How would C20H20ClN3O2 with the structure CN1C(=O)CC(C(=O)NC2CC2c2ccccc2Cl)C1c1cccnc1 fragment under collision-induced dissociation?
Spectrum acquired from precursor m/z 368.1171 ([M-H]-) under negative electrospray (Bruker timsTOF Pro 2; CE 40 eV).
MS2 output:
intense (above 30% of base peak): 96.009 / 116.051 / 118.066 / 201.068 | moderate (5-30%): 98.026 / 104.049 / 149.016 / 158.049 / 164.027 / 173.072 / 211.065 / 248.047 | faint (below 5%): 133.076 / 144.047 / 147.055 / 151.053 / 160.065 / 171.058 / 185.072 / 186.044
CCS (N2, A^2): 201.8
